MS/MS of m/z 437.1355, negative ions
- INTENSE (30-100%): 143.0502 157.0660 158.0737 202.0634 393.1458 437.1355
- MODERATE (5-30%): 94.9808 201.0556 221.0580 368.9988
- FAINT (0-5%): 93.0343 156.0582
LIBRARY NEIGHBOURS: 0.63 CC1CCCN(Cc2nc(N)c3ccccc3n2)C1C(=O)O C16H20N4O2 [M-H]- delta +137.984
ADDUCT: [M-H]-
FORMULA: C26H21F3O3
FRAGMENTS: 393.1458 C25H20F3O-, 221.0580 C13H8F3-, 202.0634 C12H10O3-, 201.0556 C12H9O3-, 158.0737 C11H10O-, 157.0660 C11H9O-, 156.0582 C11H8O-, 143.0502 C10H7O-
NEUTRAL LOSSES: CO2 (carbon dioxide) to 393.1458
CLASS: Benzene and substituted derivatives / Biphenyls and derivatives
GROUPS: carboxylic acid; benzene ring; trifluoromethyl; alkyne
SMILES: CC#CC(CC(=O)O)c1ccc(OCc2cccc(-c3ccc(C(F)(F)F)cc3)c2)cc1
INSTRUMENT: Orbitrap ID-X
COLLISION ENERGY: NCE 15/20/60 merged
